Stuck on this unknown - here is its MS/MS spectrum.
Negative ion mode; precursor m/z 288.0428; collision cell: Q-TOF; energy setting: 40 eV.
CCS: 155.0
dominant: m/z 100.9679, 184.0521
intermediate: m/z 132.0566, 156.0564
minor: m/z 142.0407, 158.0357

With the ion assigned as [M-H]-, the free molecule has mass 288.0428 + 1.0073 = 289.0501.
51 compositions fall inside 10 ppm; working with C11H10F3N3OS (+1.4 ppm; RDBE 7).
Annotated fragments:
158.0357 C8H4N3O-, loss of C3H5F3S
156.0564 C9H6N3-, loss of C2H3F3OS
132.0566 C7H6N3-, loss of C4H3F3OS
100.9679 CF3S-, loss of C10H9N3O
All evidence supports C11H10F3N3OS with the connectivity CC(SC(F)(F)F)C(=O)Nc1cccc2cn[nH]c12.
